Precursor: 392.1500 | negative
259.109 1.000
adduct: [M+Cl]-
candidate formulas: C15H32FNO3S2 (-0.5 ppm), C13H26F3N5OS (-1.2 ppm), C18H23N5O3 (+1.4 ppm), C11H28N5O6P (+8.1 ppm), C23H23N3O (-9.8 ppm); 46 CHNOPSFCl formulas within 10 ppm
formula: C18H23N5O3
fragments: 259.109 C14H15N2O3-
groups: lactam; alcohol; tertiary amine; benzene ring; piperidine
smiles: Cn1cnnc1CC1(O)CCCN(Cc2ccc3c(c2)NC(=O)CO3)C1
instrument: Bruker timsTOF Pro 2
collision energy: 40 eV
ccs: 190.5
